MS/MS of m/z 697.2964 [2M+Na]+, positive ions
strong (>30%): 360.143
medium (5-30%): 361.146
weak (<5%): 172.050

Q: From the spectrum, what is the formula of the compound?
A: C18H19N5O2
Q: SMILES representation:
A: Cn1ccc(-c2cc(C(=O)NCC3Cc4ccccc4CN3)no2)n1
Q: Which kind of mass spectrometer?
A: Bruker timsTOF Pro 2
Q: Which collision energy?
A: 20/40/60 eV combined
Q: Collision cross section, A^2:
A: 275.7
